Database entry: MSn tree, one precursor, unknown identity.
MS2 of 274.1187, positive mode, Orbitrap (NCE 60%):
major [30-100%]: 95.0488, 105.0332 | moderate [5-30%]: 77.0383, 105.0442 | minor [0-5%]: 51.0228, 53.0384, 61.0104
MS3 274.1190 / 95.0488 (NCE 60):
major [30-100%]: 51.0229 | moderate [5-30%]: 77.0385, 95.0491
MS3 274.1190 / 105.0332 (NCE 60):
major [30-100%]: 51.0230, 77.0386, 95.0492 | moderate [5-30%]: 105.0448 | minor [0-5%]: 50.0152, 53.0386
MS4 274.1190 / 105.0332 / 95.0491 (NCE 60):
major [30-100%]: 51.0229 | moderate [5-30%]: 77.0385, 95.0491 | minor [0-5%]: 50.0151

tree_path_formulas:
C14H16N3O3+, minus C8H9N3O2 gives C6H7O+
C14H16N3O3+, minus C7H11N3O2 gives C7H5O+
adduct	[M+H]+
formula	C14H15N3O3
smiles	c1cccc(C(=O)N2CCC(c3n[nH]c(=O)o3)CC2)c1
name	5-(1-benzoylpiperidin-4-yl)-1,3,4-oxadiazol-2-ol
